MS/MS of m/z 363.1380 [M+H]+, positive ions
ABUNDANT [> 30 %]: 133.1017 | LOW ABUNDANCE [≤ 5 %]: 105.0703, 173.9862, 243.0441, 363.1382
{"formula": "C18H22N2O4S", "fragments": "133.1017 C10H13+; 105.0703 C8H9+", "smiles": "CC(C)c1ccc(CN(C(=O)c2coc(S(N)(=O)=O)c2)C2CC2)cc1", "instrument": "Bruker timsTOF Pro 2", "collision_energy": "20 eV", "ccs": "192.4"}
